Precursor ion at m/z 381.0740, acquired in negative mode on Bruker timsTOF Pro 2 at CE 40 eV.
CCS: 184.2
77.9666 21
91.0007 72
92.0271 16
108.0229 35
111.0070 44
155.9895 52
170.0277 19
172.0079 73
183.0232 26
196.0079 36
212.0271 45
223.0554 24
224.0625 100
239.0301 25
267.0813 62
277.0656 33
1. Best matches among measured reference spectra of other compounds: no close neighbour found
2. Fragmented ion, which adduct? [M-H]-
3. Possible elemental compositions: C14H17F3N2O5S (+0.7 ppm), C14H15ClF4N4O2 (-1.8 ppm), C11H24ClFN2O5S2 (+3.6 ppm), C17H19F5S2 (-9.3 ppm), C13H25ClF2O4S2 (-10.0 ppm); 190 CHNOPSFCl formulas within 10 ppm
4. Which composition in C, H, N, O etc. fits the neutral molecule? C14H17F3N2O5S
5. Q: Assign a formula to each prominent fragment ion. 267.0813 C12H15N2O3S-; 172.0079 C6H6NO3S-; 91.0007 C3HF2O-
6. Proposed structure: O=C(O)c1cc(S(N)(=O)=O)ccc1N1CC(C(F)(F)F)OC(C)(C)C1
